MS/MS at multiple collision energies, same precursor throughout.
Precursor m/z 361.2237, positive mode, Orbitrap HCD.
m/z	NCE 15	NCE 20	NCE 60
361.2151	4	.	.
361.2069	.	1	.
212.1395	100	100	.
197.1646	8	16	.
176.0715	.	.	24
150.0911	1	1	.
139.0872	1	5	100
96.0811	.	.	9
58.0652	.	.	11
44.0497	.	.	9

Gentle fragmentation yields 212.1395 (C10H18N3O2+) as the main ion, while stronger fragmentation makes 139.0872 (C7H11N2O+) the main ion.
Fragmented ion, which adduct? [M+H]+. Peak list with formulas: 212.1395 C10H18N3O2+, 139.0872 C7H11N2O+, 58.0652 C3H8N+. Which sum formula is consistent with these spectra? C19H28N4O3. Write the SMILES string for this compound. COc1cccc2c1CN(C(=O)NC1CCN(CC(=O)N(C)C)CC1)C2.
